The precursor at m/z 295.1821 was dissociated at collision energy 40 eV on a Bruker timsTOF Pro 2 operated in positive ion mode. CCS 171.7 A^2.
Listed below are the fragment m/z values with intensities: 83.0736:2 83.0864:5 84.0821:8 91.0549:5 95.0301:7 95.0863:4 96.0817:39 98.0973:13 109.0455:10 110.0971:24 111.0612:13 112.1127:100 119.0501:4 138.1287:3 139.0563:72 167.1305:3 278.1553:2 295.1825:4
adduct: [M+H]+
formula: C16H23FN2O2
smiles: CC(Oc1cccc(F)c1)C(=O)NCC1(C)CCNCC1
name: 2-(3-fluorophenoxy)-N-[(4-methylpiperidin-4-yl)methyl]propanamide
